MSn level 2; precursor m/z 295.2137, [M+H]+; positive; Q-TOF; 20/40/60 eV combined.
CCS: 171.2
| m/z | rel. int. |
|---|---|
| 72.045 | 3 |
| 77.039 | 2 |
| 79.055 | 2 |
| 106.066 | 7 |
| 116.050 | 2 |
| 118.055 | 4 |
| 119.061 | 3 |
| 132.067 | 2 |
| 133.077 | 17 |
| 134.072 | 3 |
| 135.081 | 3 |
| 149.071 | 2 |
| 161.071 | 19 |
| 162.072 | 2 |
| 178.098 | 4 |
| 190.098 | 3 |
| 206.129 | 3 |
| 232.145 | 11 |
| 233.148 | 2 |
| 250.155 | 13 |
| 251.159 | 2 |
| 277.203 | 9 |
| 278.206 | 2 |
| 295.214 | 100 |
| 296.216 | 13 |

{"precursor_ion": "C15H27N4O2+", "neutral_losses": "C2H7N (dimethylamine or ethylamine) to 250.155", "formula": "C15H26N4O2", "rdbe": "5", "groups": "amide; alcohol; tertiary amine; piperidine; pyrazole", "smiles": "CCC(O)CN1CCCC(c2n[nH]cc2C(=O)N(C)C)C1"}
